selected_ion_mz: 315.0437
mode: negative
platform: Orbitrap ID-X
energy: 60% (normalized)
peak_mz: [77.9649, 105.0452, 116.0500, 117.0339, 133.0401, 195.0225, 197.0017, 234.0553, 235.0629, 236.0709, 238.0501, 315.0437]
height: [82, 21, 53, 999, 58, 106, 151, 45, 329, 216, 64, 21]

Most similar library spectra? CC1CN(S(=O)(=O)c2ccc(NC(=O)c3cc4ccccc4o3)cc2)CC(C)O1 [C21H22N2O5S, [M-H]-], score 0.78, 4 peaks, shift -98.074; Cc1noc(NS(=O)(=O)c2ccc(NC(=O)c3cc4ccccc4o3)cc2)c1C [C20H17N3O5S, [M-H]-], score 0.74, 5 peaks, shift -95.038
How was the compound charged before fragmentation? [M-H]-
Candidate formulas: C15H12N2O4S (-2.5 ppm), C10H15F2O7P (-4.3 ppm), C8H17N2O7PS (+5.0 ppm); 41 CHNOPSFCl formulas within 5 ppm
MolecularFormula: C15H12N2O4S
Which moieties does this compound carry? aniline nitrogen, sulfonamide, benzene ring
Structure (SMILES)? NS(=O)(=O)c1ccc(Nc2cc(=O)oc3ccccc23)cc1
